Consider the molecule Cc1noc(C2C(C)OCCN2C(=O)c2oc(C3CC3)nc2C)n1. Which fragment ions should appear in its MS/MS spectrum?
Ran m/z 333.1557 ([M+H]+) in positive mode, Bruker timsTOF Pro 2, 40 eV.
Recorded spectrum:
mass/charge  Intensity (%)  assignment
83.0245  7  C3H3N2O+
94.0656  57  C6H8N+
98.0604  9  C5H8NO+
100.0762  3  C5H10NO+
122.0604  100  C7H8NO+
150.0553  49  C8H8NO2+
193.0609  5  C9H9N2O3+
